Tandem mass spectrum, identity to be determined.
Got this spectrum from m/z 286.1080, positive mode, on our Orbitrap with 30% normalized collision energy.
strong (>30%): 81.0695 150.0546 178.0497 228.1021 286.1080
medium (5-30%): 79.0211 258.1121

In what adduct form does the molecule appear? [M+H-H2O]+
In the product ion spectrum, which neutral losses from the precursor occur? CO (carbon monoxide) to 258.1121
Neutral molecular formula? C16H17NO5
Any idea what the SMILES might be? Cc1cc2c(cc1NC(=O)C1CC=CCC1C(=O)O)OCO2
